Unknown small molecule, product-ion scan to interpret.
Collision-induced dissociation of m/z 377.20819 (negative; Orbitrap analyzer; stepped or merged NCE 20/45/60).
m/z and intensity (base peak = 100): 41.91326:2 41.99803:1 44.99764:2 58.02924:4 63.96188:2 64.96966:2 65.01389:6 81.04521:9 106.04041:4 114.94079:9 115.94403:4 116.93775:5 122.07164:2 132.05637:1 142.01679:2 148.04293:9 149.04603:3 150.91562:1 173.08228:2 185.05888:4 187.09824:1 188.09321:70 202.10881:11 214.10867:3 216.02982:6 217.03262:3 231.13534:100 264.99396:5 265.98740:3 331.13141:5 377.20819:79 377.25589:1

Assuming [M-H]-, what neutral mass results? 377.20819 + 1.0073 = 378.2155 Da.
Only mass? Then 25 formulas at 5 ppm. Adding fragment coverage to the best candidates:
C16H26F4N6 -0.1 ppm, 46%
C15H30F4N2O4 +3.4 ppm, 35%
C21H26N6O -3.6 ppm, 80%
C23H29F3O -4.2 ppm, 36%
C15H31ClF4N4 -4.9 ppm, 30%
Anyone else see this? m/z 41.99803 fits CNO- from C21H26N6O but nothing from C16H26F4N6.
C21H26N6O (-3.6 ppm, RDBE 12) gives the best fit to the product ions.
Identify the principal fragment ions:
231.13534 C11H15N6-, loss of C10H10O
214.10867 C11H12N5-, loss of C10H13NO
202.10881 C10H12N5-, loss of C11H13NO
188.09321 C9H10N5-, loss of C12H15NO
106.04041 C5H4N3-, loss of C16H21N3O
81.04521 C4H5N2-, loss of C17H20N4O
65.01389 C3HN2-, loss of C18H24N4O
58.02924 C2H4NO-, loss of C19H21N5
Fragment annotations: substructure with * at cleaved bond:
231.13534 *NCCNc1cc(-n2ccnc2C)nc(C)n1
214.10867 *CCNc1cc(-n2ccnc2C)nc(C)n1
202.10881 *CNc1cc(-n2ccnc2C)nc(C)n1
188.09321 *Nc1cc(-n2ccnc2C)nc(C)n1
With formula C21H26N6O, the structure that explains the spectrum is Cc1nc(NCCNC(=O)CCCc2ccccc2)cc(-n2ccnc2C)n1.
